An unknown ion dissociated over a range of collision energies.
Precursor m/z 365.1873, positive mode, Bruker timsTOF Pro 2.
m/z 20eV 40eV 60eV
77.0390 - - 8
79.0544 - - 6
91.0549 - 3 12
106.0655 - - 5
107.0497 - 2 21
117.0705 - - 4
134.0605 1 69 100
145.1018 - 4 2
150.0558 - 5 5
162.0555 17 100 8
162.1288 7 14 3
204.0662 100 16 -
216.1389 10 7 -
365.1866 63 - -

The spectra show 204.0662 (C11H10NO3+) as the strongest signal at low energy, with 134.0605 (C8H8NO+) taking its place at high energy.
Which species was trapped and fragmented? [M+H]+. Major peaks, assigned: 204.0662 C11H10NO3+; 162.1288 C11H16N+; 162.0555 C9H8NO2+; 134.0605 C8H8NO+; 107.0497 C7H7O+; 91.0549 C7H7+. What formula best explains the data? C22H24N2O3. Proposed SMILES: O=C1COc2ccccc2N1CCC(=O)N1CCCC1Cc1ccccc1.
